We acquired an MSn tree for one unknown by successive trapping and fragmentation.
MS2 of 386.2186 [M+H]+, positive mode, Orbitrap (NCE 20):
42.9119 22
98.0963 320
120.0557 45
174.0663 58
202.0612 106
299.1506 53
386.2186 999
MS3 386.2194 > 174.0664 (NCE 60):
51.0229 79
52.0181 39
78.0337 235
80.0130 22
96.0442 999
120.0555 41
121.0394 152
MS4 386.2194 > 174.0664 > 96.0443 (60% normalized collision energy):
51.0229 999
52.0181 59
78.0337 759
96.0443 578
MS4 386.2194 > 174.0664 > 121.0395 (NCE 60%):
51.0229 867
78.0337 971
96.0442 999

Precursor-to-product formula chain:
C20H28N5O3+ -(C11H20N2O2)-> C9H8N3O+ -(C4H2N2)-> C5H6NO+
C20H28N5O3+ -(C11H20N2O2)-> C9H8N3O+ -(C3H3N)-> C6H5N2O+
Anyone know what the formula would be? C20H27N5O3. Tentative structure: O=C(CCc1nc(-c2ccccn2)no1)N1CCC(CN2CCOCC2)CC1.
